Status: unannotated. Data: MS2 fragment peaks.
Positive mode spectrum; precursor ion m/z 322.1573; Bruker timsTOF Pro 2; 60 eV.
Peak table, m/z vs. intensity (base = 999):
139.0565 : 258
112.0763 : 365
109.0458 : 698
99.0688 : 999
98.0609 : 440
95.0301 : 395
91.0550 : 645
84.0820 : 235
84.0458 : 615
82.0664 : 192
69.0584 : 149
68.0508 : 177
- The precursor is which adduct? [M+H]+
- Molecular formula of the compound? C16H20FN3O3
- Can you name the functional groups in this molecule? tertiary amine; benzene ring; morpholine; aryl fluoride
- Can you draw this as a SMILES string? c1cccc(F)c1OCCN1CCOC(C)C1c1nc(C)no1
